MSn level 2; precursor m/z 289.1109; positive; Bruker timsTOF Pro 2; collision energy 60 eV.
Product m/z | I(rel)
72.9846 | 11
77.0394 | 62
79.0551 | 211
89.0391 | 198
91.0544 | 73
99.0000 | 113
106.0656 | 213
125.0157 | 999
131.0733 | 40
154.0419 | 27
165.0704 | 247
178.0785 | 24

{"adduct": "[M+H]+", "formula": "C16H17ClN2O", "groups": "amide, primary amine, benzene ring, aryl chloride", "smiles": "CN(Cc1ccccc1Cl)C(=O)C(N)c1ccccc1", "name": "2-amino-N-[(2-chlorophenyl)methyl]-N-methyl-2-phenylacetamide"}
